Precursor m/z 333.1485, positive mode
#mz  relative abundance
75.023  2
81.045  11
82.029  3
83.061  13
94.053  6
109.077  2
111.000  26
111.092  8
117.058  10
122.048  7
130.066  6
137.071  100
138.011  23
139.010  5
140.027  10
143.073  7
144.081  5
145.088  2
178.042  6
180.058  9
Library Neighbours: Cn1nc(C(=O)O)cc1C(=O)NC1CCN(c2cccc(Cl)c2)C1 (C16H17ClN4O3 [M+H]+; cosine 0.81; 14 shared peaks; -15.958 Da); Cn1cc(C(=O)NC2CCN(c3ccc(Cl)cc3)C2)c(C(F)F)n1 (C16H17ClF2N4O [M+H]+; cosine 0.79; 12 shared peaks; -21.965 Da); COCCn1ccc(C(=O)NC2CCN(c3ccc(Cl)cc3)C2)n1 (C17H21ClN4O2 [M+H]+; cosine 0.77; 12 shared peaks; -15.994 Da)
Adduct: [M+H]+
Neutral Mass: 332.1404
Formula: C17H21ClN4O
Fragments: 138.011 C7H5ClN+, 137.071 C7H9N2O+, 111.000 C6H4Cl+
Smiles: CCc1cc(C(=O)NC2CCN(c3ccc(Cl)cc3)C2)n(C)n1
Name: N-[1-(4-chlorophenyl)pyrrolidin-3-yl]-3-ethyl-1-methyl-1H-pyrazole-5-carboxamide
Instrument: Bruker timsTOF Pro 2
Collision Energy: 60 eV
Ccs: 186.3
